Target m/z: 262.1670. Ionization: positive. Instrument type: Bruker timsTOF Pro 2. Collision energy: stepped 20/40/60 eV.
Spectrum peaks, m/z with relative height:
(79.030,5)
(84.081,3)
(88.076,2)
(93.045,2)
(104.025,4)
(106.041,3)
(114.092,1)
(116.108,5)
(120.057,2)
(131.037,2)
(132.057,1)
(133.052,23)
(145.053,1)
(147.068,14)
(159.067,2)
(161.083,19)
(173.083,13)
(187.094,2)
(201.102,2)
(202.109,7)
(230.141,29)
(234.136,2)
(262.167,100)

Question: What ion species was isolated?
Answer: [M+H]+
Question: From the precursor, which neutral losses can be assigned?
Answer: CH4O (methanol) to 230.141
Question: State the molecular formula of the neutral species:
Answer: C13H19N5O
Question: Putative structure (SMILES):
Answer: COCCN1CCCN(c2nccnc2C#N)CC1
